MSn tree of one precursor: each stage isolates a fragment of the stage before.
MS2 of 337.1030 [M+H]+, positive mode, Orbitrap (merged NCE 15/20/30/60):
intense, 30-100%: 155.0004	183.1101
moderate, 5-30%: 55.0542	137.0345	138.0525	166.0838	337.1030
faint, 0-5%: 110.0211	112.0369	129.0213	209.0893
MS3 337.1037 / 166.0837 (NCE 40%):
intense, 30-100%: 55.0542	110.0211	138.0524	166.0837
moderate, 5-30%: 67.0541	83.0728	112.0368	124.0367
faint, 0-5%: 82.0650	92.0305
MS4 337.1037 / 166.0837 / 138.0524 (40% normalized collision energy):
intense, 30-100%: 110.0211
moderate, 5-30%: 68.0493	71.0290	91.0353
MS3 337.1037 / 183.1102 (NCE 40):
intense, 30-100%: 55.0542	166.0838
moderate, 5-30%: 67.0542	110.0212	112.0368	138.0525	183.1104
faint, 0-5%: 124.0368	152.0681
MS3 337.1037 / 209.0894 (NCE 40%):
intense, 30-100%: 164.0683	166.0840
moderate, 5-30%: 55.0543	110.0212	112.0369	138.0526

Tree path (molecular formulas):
C13H17ClF3N4O+, minus C6H6ClN3O gives C7H11F3N+, minus C2H4 gives C5H7F3N+
C13H17ClF3N4O+, minus C6H3ClN2O gives C7H14F3N2+
C13H17ClF3N4O+, minus C5H5ClN2 gives C8H12F3N2O+
Which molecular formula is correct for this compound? C13H16ClF3N4O. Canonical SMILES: O=C(NCC1CCN(CC(F)(F)F)C1)Nc1cncc(Cl)c1.
